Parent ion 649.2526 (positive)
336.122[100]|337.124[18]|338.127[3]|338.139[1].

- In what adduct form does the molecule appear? [2M+Na]+
- State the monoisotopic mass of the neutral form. 313.1314
- Which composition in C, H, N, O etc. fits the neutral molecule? C18H19NO4
- Which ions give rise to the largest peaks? 336.122 C18H19NNaO4+
- Instrument: Bruker timsTOF Pro 2
- CE: stepped 20/40/60 eV
- Collision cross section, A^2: 253.8
